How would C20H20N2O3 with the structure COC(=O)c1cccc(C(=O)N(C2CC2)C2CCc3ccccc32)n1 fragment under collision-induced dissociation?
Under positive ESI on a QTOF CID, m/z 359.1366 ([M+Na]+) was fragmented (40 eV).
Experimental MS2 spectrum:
91.053 67 C7H7+
115.054 56 C9H7+
117.070 960 C9H9+
159.030 999 C7H6NNaO2+
186.055 42 C11H8NO2+
187.061 314
200.033 43 C9H7NNaO3+
214.048 293 C10H9NNaO3+
215.056 157
227.044 131
243.075 467 C11H12N2NaO3+
Ion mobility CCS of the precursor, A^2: 184.4
